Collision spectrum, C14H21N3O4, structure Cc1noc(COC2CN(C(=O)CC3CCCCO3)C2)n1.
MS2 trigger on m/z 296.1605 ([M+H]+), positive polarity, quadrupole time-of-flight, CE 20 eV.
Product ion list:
85.0654 27
99.0558 3
114.1036 5
127.0762 5
141.0667 3
142.0981 4
153.0662 2
156.1013 4
170.0930 17
171.0767 3
212.1033 31
296.1612 100
CCS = 173.8
